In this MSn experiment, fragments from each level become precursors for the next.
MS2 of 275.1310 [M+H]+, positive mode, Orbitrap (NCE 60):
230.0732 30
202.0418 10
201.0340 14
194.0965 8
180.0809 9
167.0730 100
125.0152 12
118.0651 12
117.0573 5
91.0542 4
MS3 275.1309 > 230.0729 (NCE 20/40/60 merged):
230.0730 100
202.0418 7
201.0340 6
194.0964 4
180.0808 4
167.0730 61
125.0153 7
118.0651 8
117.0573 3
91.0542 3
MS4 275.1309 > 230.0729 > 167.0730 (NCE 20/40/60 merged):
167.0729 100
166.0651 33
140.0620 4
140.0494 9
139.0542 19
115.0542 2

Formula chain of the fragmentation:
C16H20ClN2+ -(C2H7N)-> C14H13ClN+ -(C2H4Cl)-> C12H9N+
1. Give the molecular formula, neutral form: C16H19ClN2
2. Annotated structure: CN(C)CCC(c1ccc(Cl)cc1)c1ccccn1
3. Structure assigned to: Dexchlorpheniramine
